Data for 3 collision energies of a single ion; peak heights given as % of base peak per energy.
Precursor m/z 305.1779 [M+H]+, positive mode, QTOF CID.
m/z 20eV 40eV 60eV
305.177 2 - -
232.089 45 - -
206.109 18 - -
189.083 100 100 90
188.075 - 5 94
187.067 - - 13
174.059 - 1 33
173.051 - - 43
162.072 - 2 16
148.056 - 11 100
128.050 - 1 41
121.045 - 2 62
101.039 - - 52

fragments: 232.089 C12H11FN3O+; 206.109 C11H13FN3+; 189.083 C11H10FN2+; 188.075 C11H9FN2+; 187.067 C11H8FN2+; 174.059 C10H7FN2+; 173.051 C10H6FN2+
formula: C16H21FN4O
smiles: CC(C)CNC(=O)NC(c1cccc(F)c1)c1nccn1C
